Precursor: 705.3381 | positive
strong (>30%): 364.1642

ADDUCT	[2M+Na]+
NEUTRAL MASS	341.1739
FORMULA	C19H23N3O3
FRAGMENTS	364.1642 C19H23N3NaO3+
INSTRUMENT	Bruker timsTOF Pro 2
COLLISION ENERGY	stepped 20/40/60 eV
CCS	274.5
